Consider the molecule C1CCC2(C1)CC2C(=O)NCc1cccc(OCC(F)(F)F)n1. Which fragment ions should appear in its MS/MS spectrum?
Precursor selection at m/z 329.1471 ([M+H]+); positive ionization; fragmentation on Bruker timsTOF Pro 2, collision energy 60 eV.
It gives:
mz,RA,Ion
77.0399,374,
79.0431,135,
79.0556,482,
93.0712,184,
95.0869,607,C7H11+
105.0707,156,
107.0374,215,
121.0531,178,
123.0815,128,
127.0366,214,
162.0536,196,C7H7F3N+
190.0484,999,C8H7F3NO+
Collision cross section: 172.6
